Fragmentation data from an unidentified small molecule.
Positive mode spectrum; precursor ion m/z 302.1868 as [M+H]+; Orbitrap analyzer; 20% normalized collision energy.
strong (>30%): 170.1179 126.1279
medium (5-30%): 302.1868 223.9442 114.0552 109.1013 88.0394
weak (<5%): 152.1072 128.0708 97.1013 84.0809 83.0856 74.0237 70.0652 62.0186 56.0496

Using [M+H]+, the arithmetic 302.1868 - 1.0073 gives 301.1795 Da for M.
Only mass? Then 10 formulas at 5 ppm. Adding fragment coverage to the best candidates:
C17H23N3O2 +1.6 ppm, 95%
C14H24FN3O3 -2.1 ppm, 95%
C15H28NO3P -3.8 ppm, 95%
Coverage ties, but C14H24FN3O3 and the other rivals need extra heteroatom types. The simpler C17H23N3O2 is right (+1.6 ppm; RDBE 8).
The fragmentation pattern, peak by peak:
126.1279 C8H16N+, loss of C9H8N2O2
109.1013 C8H13+, loss of C9H11N3O2
97.1013 C7H13+, loss of C10H11N3O2
84.0809 C5H10N+, loss of C12H14N2O2; tetrahydropyridinium (piperidine type)
56.0496 C3H6N+, loss of C14H18N2O2
Candidate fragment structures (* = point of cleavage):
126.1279 *CC1(CC)CCN(*)CC1
Spectrum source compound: CCC1(CO)CCN(c2nc(-c3ccc(C)cc3)no2)CC1, C17H23N3O2.
